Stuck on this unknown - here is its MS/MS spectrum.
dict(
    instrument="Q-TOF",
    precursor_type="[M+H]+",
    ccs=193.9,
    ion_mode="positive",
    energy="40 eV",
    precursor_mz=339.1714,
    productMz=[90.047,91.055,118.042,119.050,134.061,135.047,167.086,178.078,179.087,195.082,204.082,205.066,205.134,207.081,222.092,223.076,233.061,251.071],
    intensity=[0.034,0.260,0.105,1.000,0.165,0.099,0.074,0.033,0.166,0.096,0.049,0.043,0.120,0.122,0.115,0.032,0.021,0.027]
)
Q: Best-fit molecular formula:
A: C20H22N2O3
Q: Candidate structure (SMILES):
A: O=C(NC(C(=O)O)c1ccccc1)c1cccc(CN2CCCC2)c1
